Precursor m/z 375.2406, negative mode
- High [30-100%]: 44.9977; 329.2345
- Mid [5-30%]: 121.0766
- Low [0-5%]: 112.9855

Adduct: [M+HCOO]-
Formula: C19H30N4O
Precursor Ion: C20H31N4O3-
Fragments: 329.2345 C19H29N4O-; 121.0766 C7H9N2-
Smiles: Cc1ccc(NC(=O)NCC2CCCN2C2CCCCC2)c(C)n1
Instrument: Orbitrap ID-X
Collision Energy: NCE 20
